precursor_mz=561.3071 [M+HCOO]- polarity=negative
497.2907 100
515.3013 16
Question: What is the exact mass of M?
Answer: 516.3087
Question: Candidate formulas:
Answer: C21H46FN4O7P (+0.2 ppm), C22H46ClFN4O6 (-0.2 ppm), C30H44O7 (+0.4 ppm); 78 CHNOPSFCl formulas within 5 ppm
Question: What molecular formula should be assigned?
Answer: C30H44O7
Question: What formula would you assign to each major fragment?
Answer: 515.3013 C30H43O7-, 497.2907 C30H41O6-
Question: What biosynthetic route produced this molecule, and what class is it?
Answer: Terpenoids > Triterpenoids
Question: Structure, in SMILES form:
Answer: CC(CC(=O)CC(C)C1CC(=O)C2(C)C3=C(C(=O)CC12C)C1(C)CCC(O)C(C)(C)C1CC3O)C(=O)O
Question: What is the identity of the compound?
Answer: Ganoderic acid B
Question: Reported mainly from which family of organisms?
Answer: Ganodermataceae
Question: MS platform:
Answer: Orbitrap ID-X
Question: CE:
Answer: NCE 15%
